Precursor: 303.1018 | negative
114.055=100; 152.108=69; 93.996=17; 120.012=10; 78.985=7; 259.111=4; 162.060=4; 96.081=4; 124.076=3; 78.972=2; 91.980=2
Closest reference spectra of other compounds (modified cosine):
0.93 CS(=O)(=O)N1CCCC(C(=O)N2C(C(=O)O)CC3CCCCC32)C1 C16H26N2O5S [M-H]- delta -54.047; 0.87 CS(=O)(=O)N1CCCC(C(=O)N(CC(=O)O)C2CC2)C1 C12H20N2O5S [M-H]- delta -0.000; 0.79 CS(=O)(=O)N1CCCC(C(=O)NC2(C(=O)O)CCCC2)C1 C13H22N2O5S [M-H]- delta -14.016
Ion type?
[M-H]-
Based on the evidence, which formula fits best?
C12H20N2O5S
What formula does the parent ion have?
C12H19N2O5S-
Annotated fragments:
152.108 C9H14NO-, 120.012 C3H6NO2S-, 114.055 C5H8NO2-, 93.996 CH4NO2S-, 78.985 CH3O2S-
Any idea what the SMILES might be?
CS(=O)(=O)N1CCCC(C(=O)N2CCCC2C(=O)O)C1
So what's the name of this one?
1-(1-methanesulfonylpiperidine-3-carbonyl)pyrrolidine-2-carboxylic acid
MS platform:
Bruker timsTOF Pro 2
Collision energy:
40 eV
CCS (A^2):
166.7
